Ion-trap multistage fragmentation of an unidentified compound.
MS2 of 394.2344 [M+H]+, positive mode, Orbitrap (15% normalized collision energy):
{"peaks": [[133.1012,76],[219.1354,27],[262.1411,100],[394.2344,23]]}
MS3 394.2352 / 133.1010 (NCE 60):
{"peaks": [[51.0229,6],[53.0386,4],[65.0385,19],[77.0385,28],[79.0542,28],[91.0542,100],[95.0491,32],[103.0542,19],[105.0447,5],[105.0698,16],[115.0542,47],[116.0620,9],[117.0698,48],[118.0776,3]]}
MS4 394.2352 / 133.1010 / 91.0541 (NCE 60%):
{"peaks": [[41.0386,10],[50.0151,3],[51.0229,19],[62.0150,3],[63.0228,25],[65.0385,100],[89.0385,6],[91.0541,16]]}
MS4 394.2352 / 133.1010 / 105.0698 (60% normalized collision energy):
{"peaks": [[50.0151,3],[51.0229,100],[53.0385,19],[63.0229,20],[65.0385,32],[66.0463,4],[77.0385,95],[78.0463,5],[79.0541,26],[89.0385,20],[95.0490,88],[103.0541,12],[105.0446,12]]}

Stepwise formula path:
C21H28N7O+, minus C11H15N7O gives C10H13+, minus C3H6 gives C7H7+
C21H28N7O+, minus C11H15N7O gives C10H13+, minus C2H4 gives C8H9+
{"formula": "C21H27N7O", "name": "N-[1-(3,5-dimethylphenyl)ethyl]-4-{1-methyl-1H-pyrazolo[3,4-d]pyrimidin-4-yl}piperazine-1-carboxamide", "smiles": "Cc1cc(C)cc(C(C)NC(=O)N2CCN(c3ncnc4c3cnn4C)CC2)c1"}
